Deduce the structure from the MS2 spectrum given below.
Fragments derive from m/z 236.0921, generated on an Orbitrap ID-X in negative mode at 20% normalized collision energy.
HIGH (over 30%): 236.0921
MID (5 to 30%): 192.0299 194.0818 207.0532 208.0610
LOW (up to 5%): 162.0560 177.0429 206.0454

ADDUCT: [M-H]-
FORMULA: C12H15NO4
SMILES: c1c(NC(C)=O)ccc(C(=O)OC)c1OCC
NAME: Ethopabate
